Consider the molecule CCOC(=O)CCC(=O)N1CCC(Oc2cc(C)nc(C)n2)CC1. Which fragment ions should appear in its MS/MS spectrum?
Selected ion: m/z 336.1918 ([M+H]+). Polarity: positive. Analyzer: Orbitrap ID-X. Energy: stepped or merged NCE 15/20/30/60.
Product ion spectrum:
large: 101.023 [C4H5O3+], 125.071 [C6H9N2O+], 166.086 [C9H12NO2+]
medium: 67.054 [C5H7+], 73.028 [C3H5O2+], 84.044 [C4H6NO+], 84.080 [C5H10N+], 129.054 [C6H9O3+], 212.128 [C11H18NO3+], 336.191 [C17H26N3O4+]
small: 55.018 [C3H3O+], 100.039 [C4H6NO2+]
